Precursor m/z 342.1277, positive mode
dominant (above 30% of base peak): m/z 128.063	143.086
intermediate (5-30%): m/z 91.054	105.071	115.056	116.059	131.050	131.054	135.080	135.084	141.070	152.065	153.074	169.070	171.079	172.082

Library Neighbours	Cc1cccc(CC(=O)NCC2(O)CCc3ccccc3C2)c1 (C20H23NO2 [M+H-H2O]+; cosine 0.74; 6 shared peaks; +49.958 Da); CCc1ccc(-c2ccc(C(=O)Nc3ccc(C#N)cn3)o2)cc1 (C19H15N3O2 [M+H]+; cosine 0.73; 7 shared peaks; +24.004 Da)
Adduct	[M+H]+
Formula	C18H19N3O2S
Smiles	CN(Cc1nccs1)C(=O)NC(c1cc2ccccc2o1)C1CC1
Instrument	Bruker timsTOF Pro 2
Collision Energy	40 eV
Ccs	173.8
